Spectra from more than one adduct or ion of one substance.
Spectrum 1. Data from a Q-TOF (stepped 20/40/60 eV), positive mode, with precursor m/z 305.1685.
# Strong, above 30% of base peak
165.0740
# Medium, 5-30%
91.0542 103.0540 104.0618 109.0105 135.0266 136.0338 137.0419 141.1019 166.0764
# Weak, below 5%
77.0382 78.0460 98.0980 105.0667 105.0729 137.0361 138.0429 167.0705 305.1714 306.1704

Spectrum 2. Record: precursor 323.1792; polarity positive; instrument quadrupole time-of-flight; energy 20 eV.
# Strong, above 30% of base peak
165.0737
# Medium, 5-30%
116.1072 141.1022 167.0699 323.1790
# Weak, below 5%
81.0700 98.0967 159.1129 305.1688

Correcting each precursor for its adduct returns 322.1718 from 305.1685 as [M+H-H2O]+; 322.1719 from 323.1792 as [M+H]+.
Determine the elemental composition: C17H26N2O2S. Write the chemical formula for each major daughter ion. from the [M+H]+ precursor, 165.0737 C10H13S+, 159.1129 C7H15N2O2+, 141.1022 C7H13N2O+, 116.1072 C6H14NO+. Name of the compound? 1-{1-[4-(ethylsulfanyl)phenyl]ethyl}-3-[(3-hydroxycyclopentyl)methyl]urea. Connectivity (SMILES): CCSc1ccc(C(C)NC(=O)NCC2CCC(O)C2)cc1.
